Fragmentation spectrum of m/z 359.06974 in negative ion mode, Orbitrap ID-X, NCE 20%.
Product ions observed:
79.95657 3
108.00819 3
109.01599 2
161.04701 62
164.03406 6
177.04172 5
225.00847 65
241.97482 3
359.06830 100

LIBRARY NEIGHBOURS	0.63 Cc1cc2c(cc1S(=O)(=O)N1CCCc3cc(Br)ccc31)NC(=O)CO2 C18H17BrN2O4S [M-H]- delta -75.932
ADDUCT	[M-H]-
NEUTRAL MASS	360.0780
FORMULA	C17H16N2O5S
PRECURSOR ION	C17H15N2O5S-
SMILES	CC1Oc2ccc(S(=O)(=O)N3CCOc4ccccc43)cc2NC1=O
NAME	6-(2,3-dihydro-4H-1,4-benzoxazin-4-ylsulfonyl)-2-methyl-2H-1,4-benzoxazin-3(4H)-one
